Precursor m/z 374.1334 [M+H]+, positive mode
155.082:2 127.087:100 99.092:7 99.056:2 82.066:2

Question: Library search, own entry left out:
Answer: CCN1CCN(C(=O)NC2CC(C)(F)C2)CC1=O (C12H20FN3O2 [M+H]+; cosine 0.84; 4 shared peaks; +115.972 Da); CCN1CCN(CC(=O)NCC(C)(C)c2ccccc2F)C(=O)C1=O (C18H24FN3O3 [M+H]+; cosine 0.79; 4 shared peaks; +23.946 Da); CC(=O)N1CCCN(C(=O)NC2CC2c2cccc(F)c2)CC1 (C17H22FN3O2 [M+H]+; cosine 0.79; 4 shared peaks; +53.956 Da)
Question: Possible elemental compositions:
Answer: C16H18F3N3O4 (+3.2 ppm), C11H25ClFN7S2 (-6.5 ppm), C12H20F4N5O2P (-7.9 ppm), C17H24ClNO6 (-8.3 ppm); 99 CHNOPSFCl formulas within 10 ppm
Question: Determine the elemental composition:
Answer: C16H18F3N3O4
Question: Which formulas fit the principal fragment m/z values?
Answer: 127.087 C6H11N2O+; 99.092 C5H11N2+
Question: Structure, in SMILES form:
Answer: CCN1CCN(CC(=O)Nc2cccc(OCC(F)(F)F)c2)C(=O)C1=O
Question: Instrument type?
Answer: Bruker timsTOF Pro 2
Question: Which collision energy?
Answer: 40 eV
Question: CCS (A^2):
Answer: 189.0
